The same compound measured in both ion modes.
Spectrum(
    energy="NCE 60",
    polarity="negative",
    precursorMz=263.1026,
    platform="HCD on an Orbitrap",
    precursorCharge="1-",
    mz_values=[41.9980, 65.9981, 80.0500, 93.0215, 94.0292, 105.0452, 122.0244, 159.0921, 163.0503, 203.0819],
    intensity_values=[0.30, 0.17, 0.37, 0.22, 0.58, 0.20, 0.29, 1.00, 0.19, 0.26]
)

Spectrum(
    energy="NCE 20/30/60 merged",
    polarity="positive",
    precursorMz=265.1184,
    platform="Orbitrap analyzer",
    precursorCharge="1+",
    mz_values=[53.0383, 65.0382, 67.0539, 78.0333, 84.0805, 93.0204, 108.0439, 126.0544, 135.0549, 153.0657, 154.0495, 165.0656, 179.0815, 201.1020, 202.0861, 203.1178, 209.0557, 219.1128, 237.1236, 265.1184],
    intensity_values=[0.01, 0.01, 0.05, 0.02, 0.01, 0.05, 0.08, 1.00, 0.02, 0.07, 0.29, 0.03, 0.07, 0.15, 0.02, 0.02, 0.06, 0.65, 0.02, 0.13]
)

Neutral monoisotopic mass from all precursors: 264.1099 from 263.1026 as [M-H]-; 264.1111 from 265.1184 as [M+H]+.
Chemical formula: C13H16N2O4
Q: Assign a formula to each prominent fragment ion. from the [M-H]- precursor, 159.0921 C10H11N2-; 122.0244 C6H4NO2-; 94.0292 C5H4NO-; 80.0500 C5H6N-; 41.9980 CNO-
Enter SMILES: C1(CC(NC(=O)c2cc(OC)ccn2)C(=O)O)CC1
